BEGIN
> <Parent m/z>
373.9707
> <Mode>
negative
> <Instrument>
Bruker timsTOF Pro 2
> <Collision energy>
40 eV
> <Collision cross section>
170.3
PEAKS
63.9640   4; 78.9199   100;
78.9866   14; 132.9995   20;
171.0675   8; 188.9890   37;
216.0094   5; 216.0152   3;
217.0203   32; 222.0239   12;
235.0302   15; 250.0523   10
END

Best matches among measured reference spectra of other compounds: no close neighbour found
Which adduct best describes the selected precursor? [M-H]-
Monoisotopic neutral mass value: 374.9776
Which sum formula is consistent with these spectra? C13H14BrNO5S
Inferred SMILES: CS(=O)(=O)c1cc(C(=O)N2CCCC2C(=O)O)ccc1Br
